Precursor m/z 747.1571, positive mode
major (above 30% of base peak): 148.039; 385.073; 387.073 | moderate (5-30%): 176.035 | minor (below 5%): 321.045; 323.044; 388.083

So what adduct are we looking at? [2M+Na]+
Predicted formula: C18H16ClFN2O3
The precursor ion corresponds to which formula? C36H32Cl2F2N4NaO6+
What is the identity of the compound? N-(2-chloro-4-fluorophenyl)-2-(2-oxo-2,3-dihydro-1,3-benzoxazol-3-yl)-N-(propan-2-yl)acetamide
Any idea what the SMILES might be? CC(C)N(C(=O)Cn1c(=O)oc2ccccc21)c1ccc(F)cc1Cl
MS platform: Bruker timsTOF Pro 2
Collision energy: 60 eV
Collision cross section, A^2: 262.2
